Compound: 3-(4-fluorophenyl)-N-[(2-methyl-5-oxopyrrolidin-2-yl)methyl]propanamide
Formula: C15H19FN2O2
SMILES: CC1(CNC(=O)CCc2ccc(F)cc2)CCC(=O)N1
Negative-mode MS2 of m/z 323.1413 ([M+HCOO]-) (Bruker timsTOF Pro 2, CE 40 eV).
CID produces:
strong (>30%): 277.136 166.068 127.088
medium (5-30%): 149.041 121.046
weak (<5%): 110.062 96.045
